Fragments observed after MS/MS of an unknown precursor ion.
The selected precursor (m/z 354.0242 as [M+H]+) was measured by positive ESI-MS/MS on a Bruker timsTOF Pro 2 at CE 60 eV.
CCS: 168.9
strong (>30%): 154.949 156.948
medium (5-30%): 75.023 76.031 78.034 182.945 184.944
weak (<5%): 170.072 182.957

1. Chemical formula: C17H12BrN3O
2. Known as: 3-bromo-N,N-bis(pyridin-2-yl)benzamide
3. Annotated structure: O=C(c1cccc(Br)c1)N(c1ccccn1)c1ccccn1
